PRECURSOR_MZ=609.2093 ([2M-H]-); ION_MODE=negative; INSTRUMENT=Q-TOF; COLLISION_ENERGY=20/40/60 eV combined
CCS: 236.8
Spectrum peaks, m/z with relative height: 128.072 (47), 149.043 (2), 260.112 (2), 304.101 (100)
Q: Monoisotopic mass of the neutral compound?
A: 305.1086
Q: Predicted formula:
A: C16H19NO3S
Q: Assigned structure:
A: O=C(O)C1CCCN(C(=O)C2SCCc3ccccc32)C1
